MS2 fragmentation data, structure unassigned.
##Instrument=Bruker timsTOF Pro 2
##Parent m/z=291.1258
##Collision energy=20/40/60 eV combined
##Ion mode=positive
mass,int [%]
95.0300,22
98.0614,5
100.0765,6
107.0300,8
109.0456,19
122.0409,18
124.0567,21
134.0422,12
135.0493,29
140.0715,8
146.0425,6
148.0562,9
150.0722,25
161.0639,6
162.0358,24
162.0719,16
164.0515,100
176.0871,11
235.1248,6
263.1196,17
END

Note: [M+H]+ assumed; M = 291.1258 - 1.0073 = 290.1185 Da.
Within 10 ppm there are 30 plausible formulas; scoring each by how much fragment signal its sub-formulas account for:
C13H22O5S -0.9 ppm, 70%
C14H15FN4O2 +2.1 ppm, 95%
C9H16ClFN8 +5.1 ppm, 79%
C11H21F3O3S +7.5 ppm, 70%
C9H18N6O3S +8.3 ppm, 83%
Fragment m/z 95.0300 (C6H4F+) is derivable from C14H15FN4O2 only; C9H18N6O3S lacks the atoms for it.
With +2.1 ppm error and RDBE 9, C14H15FN4O2 fits the fragments better than the alternatives.
Main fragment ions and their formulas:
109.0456 C7H6F+, loss of C7H10N4O2; fluorobenzyl
100.0765 C5H10NO+, loss of C9H6FN3O; methylene-morpholinium
98.0614 C5H8NO+, loss of C9H8FN3O
95.0300 C6H4F+, loss of C8H12N4O2
Pieces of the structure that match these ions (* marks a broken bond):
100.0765 *N1CCOCC1C
98.0614 *N1CCOCC1C
95.0300 *c1ccc(F)cc1
The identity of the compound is CC1COCCN1C(=O)c1cn(-c2ccc(F)cc2)nn1, formula C14H15FN4O2.
